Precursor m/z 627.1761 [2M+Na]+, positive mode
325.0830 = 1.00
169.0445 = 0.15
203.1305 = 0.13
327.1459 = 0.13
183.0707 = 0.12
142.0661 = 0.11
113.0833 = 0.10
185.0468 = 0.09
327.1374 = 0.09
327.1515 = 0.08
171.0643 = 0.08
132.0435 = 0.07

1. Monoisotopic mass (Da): 302.0936
2. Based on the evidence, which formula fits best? C12H18N2O5S
3. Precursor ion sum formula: C24H36N4NaO10S2+
4. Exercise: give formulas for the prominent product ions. 325.0830 C12H18N2NaO5S+
5. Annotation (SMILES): CNC(=O)C1(COC)CCCN1S(=O)(=O)c1ccoc1
6. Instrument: Bruker timsTOF Pro 2
7. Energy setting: 60 eV
8. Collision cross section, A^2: 233.9
